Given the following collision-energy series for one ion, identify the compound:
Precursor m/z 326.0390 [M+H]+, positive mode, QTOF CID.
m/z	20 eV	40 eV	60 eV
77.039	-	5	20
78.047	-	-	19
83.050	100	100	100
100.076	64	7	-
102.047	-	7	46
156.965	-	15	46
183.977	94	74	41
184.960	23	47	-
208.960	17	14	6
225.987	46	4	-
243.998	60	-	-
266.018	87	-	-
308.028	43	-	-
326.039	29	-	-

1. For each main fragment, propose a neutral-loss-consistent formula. 308.028 C14H15BrNO2+; 266.018 C12H13BrNO+; 243.998 C9H11BrNO2+; 225.987 C9H9BrNO+; 208.960 C9H6BrO+; 183.977 C7H7BrN+; 156.965 C6H6Br+; 102.047 C8H6+
2. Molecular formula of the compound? C14H16BrNO3
3. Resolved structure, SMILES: CC1CC1C(=O)NC(CC(=O)O)c1cccc(Br)c1
